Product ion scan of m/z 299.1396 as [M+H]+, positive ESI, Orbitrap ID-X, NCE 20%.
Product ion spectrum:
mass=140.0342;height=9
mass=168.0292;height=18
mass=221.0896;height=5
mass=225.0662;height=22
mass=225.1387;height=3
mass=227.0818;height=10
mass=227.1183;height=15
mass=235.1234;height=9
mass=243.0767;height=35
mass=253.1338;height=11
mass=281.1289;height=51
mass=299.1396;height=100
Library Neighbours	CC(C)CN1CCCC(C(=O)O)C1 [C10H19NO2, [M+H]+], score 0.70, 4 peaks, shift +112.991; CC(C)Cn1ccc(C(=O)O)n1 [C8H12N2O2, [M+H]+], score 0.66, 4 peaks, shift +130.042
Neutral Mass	298.1317
Candidate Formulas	C11H24Cl2N4O (-1.3 ppm), C14H19FN2O4 (-1.9 ppm), C17H18N2O3 (+1.9 ppm); 16 CHNOPSFCl formulas within 5 ppm
Formula	C17H18N2O3
Fragments	281.1289 C17H17N2O2+, 253.1338 C16H17N2O+, 243.0767 C13H11N2O3+, 227.1183 C14H15N2O+, 225.0662 C13H9N2O2+
Neutral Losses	H2O (water) to 281.1289, CH2O2 (formic acid (or H2O + CO)) to 253.1338, C4H8 (butene) to 243.0767
Smiles	CCCCN(C(=O)c1cccc(C(=O)O)n1)c1ccccc1
